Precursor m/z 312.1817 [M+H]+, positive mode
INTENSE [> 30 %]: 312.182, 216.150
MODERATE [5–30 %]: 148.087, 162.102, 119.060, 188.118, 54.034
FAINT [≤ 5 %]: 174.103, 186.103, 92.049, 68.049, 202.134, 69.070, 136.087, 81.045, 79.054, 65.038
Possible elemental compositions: C17H21N5O (-0.6 ppm), C17H29NS2 (+0.9 ppm), C14H30FNOS2 (-2.8 ppm), C12H21F4N5 (+3.6 ppm), C14H27F2NO2S (+4.4 ppm); 10 CHNOPSFCl formulas within 5 ppm
From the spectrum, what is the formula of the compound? C17H21N5O
Annotation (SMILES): c1cnc(OCC2CCN(c3ccnc(C4CC4)n3)CC2)cn1
Name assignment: 2-cyclopropyl-4-{4-[(pyrazin-2-yloxy)methyl]piperidin-1-yl}pyrimidine
Which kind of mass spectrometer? Orbitrap ID-X, MSn scans merged into one pseudo-MS2
CE: NCE 20/40/45/60 merged
